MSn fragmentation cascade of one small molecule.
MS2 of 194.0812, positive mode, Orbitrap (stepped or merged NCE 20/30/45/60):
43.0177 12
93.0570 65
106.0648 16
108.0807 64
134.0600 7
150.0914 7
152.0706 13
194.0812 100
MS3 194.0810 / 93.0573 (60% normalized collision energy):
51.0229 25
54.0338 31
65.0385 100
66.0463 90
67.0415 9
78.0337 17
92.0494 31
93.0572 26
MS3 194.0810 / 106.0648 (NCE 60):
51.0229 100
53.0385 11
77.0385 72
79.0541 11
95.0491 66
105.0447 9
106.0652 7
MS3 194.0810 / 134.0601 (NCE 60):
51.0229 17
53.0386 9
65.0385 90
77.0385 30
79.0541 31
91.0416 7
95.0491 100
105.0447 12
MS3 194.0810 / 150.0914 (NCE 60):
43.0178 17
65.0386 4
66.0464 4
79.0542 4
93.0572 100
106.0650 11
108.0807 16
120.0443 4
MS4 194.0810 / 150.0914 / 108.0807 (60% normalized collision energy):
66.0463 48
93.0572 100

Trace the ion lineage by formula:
C10H12NO3+, minus C4H5O3 gives C6H7N+
C10H12NO3+, minus C3H4O3 gives C7H8N+
C10H12NO3+, minus C2H4O2 gives C8H8NO+
C10H12NO3+, minus CO2 gives C9H12NO+, minus C2H2O gives C7H10N+
Question: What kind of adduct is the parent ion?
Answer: [M+H]+
Question: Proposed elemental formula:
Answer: C10H11NO3
Question: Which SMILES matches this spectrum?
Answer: CC(=O)N(C)c1ccc(C(=O)O)cc1
